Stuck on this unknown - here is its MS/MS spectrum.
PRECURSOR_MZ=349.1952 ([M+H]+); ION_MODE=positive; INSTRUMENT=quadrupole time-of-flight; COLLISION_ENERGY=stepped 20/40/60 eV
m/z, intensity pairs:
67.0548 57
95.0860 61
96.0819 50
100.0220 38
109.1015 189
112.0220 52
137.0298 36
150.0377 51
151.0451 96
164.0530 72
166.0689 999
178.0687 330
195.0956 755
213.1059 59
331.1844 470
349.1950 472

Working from [M+H]+: M = 349.1952 - 1.0073 = 348.1879 Da.
Within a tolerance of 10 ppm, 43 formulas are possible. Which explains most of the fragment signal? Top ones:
C19H28N2O2S +2.2 ppm, 98%
C11H24N8O5 +2.8 ppm, 95%
C12H25FN8OS +6.7 ppm, 98%
C14H26F2N6S -8.2 ppm, 83%
C17H27F3N2S +9.2 ppm, 83%
Rather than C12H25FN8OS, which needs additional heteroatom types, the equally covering C19H28N2O2S is selected (+2.2 ppm, RDBE 7).
Candidate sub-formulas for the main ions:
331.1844 C19H27N2OS+, loss of water (H2O)
195.0956 C10H15N2S+, loss of C9H14O2
178.0687 C10H12NS+, loss of C9H17NO2
166.0689 C9H12NS+, loss of C10H17NO2
164.0530 C9H10NS+, loss of C10H19NO2
151.0451 C8H9NS+, loss of C11H20NO2
109.1015 C8H13+, loss of C11H16N2O2S
These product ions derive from Cc1csc(CC2(O)CCN(C(=O)CC3CC4CCC3C4)CC2)n1, molecular formula C19H28N2O2S.
